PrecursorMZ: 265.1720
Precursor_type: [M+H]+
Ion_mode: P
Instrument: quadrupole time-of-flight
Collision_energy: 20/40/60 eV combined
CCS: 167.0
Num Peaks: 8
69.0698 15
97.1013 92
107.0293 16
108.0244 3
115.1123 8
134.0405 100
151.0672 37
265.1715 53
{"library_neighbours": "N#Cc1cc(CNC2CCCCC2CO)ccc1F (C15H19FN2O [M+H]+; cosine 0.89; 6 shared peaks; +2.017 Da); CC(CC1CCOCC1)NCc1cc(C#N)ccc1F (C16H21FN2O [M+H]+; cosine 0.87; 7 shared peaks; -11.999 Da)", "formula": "C15H21FN2O", "fragments": "151.0672 C8H8FN2+; 134.0405 C8H5FN+; 107.0293 C7H4F+; 97.1013 C7H13+; 69.0698 C5H9+", "groups": "alcohol, secondary amine, nitrile, benzene ring, aryl fluoride", "smiles": "CC(C)(C)C(CCO)NCc1ccc(F)c(C#N)c1"}
